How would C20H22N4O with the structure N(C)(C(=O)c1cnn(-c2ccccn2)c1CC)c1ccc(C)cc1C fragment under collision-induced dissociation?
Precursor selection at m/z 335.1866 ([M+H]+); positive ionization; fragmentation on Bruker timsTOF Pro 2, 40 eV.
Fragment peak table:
HIGH [> 30 %]: 134.097 [C9H12N+],200.083 [C11H10N3O+]
MID [5–30 %]: 78.034 [C5H4N+],105.070 [C8H9+],145.077,155.061 [C10H7N2+],162.092 [C10H12NO+],172.087 [C10H10N3+]
LOW [≤ 5 %]: 107.086 [C8H11+],121.065,131.061,133.076,144.080 [C10H10N+],145.040,147.069,157.064,173.072
